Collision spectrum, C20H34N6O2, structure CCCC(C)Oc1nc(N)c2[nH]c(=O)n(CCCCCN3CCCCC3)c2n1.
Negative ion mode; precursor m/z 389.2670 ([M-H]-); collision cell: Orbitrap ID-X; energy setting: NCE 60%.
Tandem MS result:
mz: 275.174, 79.017, 41.998, 121.015, 122.023, 135.031, 318.179, 178.036
norm. int.: 1.00, 0.76, 0.71, 0.67, 0.55, 0.49, 0.42, 0.26
